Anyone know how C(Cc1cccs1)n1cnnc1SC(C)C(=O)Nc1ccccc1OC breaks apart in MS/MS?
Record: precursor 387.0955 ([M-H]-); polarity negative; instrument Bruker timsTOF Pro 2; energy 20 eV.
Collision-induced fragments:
#m/z|I
99.997|7
154.008|8
189.078|4
210.016|47
277.077|100
387.096|3
